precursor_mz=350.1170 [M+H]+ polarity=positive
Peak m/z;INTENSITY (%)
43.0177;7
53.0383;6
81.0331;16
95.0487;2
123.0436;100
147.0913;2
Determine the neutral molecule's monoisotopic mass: 349.1096
MolecularFormula: C16H19N3O4S
Best-matching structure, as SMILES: O=S1(=O)N(C)c2ccccc2N1CCNC(=O)c1cc(C)oc1C
Instrument: Orbitrap ID-X
CE: NCE 60
